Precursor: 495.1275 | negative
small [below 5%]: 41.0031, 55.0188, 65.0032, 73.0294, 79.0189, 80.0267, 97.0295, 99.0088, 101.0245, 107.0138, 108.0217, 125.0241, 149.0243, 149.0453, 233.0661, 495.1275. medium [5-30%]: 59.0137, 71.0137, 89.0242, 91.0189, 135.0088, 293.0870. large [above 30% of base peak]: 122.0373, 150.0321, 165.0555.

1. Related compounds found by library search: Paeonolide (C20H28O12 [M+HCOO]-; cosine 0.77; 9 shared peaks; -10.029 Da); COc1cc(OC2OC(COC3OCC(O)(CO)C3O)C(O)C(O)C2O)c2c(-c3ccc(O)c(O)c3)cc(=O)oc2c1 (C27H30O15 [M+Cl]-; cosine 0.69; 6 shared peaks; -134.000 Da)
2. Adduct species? [M+Cl]-
3. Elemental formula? C20H28O12
4. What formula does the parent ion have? C20H28ClO12-
5. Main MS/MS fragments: 293.0870 C11H17O9-; 165.0555 C9H9O3-; 150.0321 C8H6O3-; 122.0373 C7H6O2-; 91.0189 C6H3O-
6. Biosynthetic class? Polyketides / Phloroglucinols
7. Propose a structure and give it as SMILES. COc1ccc(C(C)=O)c(OC2OC(COC3OCC(O)(CO)C3O)C(O)C(O)C2O)c1
8. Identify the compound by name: Apiopaeonoside
9. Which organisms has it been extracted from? Paeonia suffruticosa
10. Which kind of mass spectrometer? Orbitrap ID-X, MSn scans merged into one pseudo-MS2
11. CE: merged NCE 20/30/40/60
